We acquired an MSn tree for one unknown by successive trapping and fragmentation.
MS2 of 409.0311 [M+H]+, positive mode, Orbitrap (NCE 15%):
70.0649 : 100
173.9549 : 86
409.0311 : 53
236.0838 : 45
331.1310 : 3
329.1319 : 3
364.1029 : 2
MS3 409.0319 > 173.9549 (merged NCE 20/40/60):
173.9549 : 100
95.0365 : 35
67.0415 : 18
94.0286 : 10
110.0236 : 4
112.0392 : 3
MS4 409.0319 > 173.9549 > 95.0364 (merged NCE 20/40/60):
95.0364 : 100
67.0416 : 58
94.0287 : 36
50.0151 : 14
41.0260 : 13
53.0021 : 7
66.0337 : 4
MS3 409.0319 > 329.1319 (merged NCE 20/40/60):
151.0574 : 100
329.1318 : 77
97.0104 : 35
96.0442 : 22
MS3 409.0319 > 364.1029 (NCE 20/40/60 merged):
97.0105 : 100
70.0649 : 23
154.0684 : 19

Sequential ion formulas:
C18H19BrClN2O2+ -(C13H14ClNO)-> C5H5BrNO+ -(Br)-> C5H5NO+
1. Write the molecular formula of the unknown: C18H18BrClN2O2
2. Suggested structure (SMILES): O=C(CCc1cccc(Cl)c1)N1CCC(Oc2ccncc2Br)C1
